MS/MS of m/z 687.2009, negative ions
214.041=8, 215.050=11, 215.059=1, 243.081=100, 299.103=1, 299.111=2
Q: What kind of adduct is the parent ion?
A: [2M-H]-
Q: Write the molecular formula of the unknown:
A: C14H20N2O6S
Q: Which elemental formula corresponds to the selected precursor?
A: C28H39N4O12S2-
Q: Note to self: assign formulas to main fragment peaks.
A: 243.081 C10H15N2O3S-; 215.050 C8H11N2O3S-
Q: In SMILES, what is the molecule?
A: CCOc1ccc(S(=O)(=O)N(C)C)cc1NC(=O)C(C)C(=O)O
Q: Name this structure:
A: 2-{[5-(dimethylsulfamoyl)-2-ethoxyphenyl]carbamoyl}-2-methylacetic acid
Q: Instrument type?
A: Bruker timsTOF Pro 2
Q: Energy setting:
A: 40 eV
Q: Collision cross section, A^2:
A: 247.2
